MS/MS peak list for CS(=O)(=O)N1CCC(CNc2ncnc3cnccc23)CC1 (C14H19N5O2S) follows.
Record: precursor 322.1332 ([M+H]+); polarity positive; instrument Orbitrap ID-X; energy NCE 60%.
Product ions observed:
strong [over 30%]: 69.0695,96.0804,98.0960,147.0663,176.0740 | medium [5 to 30%]: 44.0493,56.0492,68.0491,69.0569,82.0648,97.0882,108.0110,122.0267,132.0554,148.0740,159.0664
